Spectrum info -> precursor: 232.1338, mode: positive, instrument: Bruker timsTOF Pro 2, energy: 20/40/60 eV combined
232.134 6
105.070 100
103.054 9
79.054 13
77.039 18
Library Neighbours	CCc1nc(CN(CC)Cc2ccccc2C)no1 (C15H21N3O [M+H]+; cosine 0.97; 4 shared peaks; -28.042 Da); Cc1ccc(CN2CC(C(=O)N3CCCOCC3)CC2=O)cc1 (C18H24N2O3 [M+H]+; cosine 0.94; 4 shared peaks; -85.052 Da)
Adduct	[M+H-H2O]+
Formula	C14H19NO3
Rdbe	6
Smiles	c1(C)cccc(CC(=O)NC(CCC)C(=O)O)c1
